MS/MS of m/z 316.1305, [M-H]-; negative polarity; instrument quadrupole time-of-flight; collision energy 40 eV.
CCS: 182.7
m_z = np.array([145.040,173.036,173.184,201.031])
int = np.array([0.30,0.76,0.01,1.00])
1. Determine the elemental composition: C16H19N3O4
2. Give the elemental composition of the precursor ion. C16H18N3O4-
3. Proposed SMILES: CC1CN(C(=O)Cn2c(=O)[nH]c(=O)c3ccccc32)CCC1O
4. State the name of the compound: 1-[2-(4-hydroxy-3-methylpiperidin-1-yl)-2-oxoethyl]-1,2,3,4-tetrahydroquinazoline-2,4-dione
